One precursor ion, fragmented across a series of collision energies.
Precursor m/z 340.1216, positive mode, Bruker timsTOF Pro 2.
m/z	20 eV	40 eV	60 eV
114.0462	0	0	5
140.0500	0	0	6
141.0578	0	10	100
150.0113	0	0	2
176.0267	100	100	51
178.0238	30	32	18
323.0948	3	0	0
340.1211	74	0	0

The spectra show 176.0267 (C10H7ClN+) as the strongest signal at low energy, with 141.0578 (C10H7N+) taking its place at high energy.
- Precursor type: [M+H]+
- Formula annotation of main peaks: 176.0267 C10H7ClN+; 141.0578 C10H7N+
- Top-ranked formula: C19H18ClN3O
- What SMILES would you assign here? NC(=O)c1cccc(CCNCc2ccc(Cl)c3cccnc23)c1
